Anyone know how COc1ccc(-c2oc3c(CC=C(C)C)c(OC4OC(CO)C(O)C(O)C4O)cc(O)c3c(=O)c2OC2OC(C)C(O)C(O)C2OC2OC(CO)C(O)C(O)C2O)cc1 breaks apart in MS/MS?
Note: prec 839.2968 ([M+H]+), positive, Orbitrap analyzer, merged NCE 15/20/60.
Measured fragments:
57.0332|59;71.0487|320;85.0280|356;129.0541|262;147.0648|89;313.0709|1000;369.1331|480;531.1857|269
